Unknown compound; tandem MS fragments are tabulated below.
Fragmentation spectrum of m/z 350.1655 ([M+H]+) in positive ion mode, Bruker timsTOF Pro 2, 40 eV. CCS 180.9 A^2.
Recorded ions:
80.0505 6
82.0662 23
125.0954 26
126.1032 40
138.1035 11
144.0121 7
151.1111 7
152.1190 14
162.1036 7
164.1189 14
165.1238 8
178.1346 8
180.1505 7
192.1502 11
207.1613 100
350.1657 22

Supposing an [M+H]+ ion, M works out to 350.1655 - 1.0073 = 349.1582 Da.
Filtering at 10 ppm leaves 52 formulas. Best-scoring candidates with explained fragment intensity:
C13H24FN5O3S -0.5 ppm, 100%
C14H28N3O3PS -1.9 ppm, 100%
C16H23N5O2S +2.8 ppm, 100%
C14H25FN3O4P +4.4 ppm, 100%
C13H21F2N5O4 +5.9 ppm, 100%
Peak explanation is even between C16H23N5O2S and C13H21F2N5O4. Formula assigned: C16H23N5O2S (+2.8 ppm, RDBE 8).
The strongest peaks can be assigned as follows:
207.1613 C11H19N4+, loss of C5H5NO2S
164.1189 C9H14N3+, loss of C7H10N2O2S
152.1190 C8H14N3+, loss of C8H10N2O2S
126.1032 C6H12N3+, loss of C10H12N2O2S
82.0662 C5H8N+, loss of C11H16N4O2S
Assign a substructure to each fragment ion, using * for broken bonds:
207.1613 *N1CCC(Cc2n[nH]c(C(C)C)n2)CC1
126.1032 *Cc1n[nH]c(C(C)C)n1
82.0662 *C1CCN(*)CC1
The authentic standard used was 3-[(4-{[5-(propan-2-yl)-1H-1,2,4-triazol-3-yl]methyl}piperidin-1-yl)sulfonyl]pyridine, C16H23N5O2S, SMILES [nH]1nc(CC2CCN(S(=O)(=O)c3cccnc3)CC2)nc1C(C)C.
